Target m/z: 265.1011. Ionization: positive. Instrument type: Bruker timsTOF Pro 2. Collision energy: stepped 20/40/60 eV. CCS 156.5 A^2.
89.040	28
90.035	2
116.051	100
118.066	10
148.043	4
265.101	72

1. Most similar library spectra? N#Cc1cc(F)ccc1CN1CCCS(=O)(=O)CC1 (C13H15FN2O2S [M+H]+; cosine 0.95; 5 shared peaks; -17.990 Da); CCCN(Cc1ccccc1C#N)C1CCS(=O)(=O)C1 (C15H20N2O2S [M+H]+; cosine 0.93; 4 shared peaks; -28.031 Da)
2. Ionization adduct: [M+H]+
3. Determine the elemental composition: C13H16N2O2S
4. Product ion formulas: 118.066 C8H8N+, 116.051 C8H6N+, 89.040 C7H5+
5. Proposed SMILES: C1CN(Cc2ccccc2C#N)CCCS1(=O)=O
6. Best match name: 2-[(1,1-dioxo-1lambda6,4-thiazepan-4-yl)methyl]benzonitrile
